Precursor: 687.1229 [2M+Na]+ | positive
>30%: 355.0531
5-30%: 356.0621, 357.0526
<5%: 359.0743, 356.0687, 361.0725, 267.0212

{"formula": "C13H17FN2O3S2", "precursor_ion": "C26H34F2N4NaO6S4+", "instrument": "Bruker timsTOF Pro 2", "collision_energy": "40 eV", "ccs": "246.4"}
